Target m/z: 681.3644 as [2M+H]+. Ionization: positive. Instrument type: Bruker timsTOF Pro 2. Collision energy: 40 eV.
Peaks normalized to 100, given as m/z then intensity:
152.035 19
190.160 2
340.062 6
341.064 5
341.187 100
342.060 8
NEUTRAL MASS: 340.1787
FORMULA: C20H24N2O3
GROUPS: amide, methoxy, benzene ring, pyridine
SMILES: COc1cc(=O)[nH]cc1C(=O)N1CCCCCC1c1cccc(C)c1
